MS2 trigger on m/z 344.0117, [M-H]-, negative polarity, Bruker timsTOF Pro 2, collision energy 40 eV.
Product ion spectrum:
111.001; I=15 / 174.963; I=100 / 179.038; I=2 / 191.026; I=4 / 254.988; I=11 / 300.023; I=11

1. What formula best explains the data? C12H12ClN3O5S
2. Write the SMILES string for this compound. O=C(O)c1ccc(S(=O)(=O)Nc2cnn(CCO)c2)cc1Cl
